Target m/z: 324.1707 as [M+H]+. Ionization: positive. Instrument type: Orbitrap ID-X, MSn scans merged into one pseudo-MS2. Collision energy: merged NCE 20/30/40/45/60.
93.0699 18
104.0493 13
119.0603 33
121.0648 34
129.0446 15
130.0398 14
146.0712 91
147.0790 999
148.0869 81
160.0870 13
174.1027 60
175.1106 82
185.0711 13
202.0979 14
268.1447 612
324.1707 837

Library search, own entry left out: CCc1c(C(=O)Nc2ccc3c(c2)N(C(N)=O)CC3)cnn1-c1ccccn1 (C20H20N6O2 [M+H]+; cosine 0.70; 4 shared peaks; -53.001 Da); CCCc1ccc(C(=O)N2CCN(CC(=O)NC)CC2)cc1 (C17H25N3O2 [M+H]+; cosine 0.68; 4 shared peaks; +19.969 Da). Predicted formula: C19H21N3O2. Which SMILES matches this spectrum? CCC(=O)N=c1n(C)c2ccccc2n1CCOc1ccccc1.
